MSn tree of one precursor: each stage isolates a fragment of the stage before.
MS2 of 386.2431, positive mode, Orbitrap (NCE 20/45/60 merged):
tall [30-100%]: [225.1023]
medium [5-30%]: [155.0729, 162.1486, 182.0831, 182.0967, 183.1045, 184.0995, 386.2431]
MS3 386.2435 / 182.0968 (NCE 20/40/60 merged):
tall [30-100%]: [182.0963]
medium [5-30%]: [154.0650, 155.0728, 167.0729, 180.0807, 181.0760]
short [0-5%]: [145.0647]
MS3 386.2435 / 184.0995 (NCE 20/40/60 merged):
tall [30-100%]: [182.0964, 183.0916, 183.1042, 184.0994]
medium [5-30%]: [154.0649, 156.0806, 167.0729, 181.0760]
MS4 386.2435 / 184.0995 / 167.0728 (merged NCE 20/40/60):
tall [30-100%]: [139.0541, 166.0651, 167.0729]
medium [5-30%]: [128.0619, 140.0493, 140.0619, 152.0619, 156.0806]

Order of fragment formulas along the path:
C22H32N3O3+, minus C9H20N2O3 gives C13H12N+
C22H32N3O3+, minus C10H20NO3 gives C12H12N2+, minus H3N gives C12H9N+
1. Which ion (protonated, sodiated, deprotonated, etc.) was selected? [M+H]+
2. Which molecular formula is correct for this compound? C22H31N3O3
3. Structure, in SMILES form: CC(NC(=O)NC(CO)CC(O)C(C)(C)C)c1ccc(-c2ccncc2)cc1
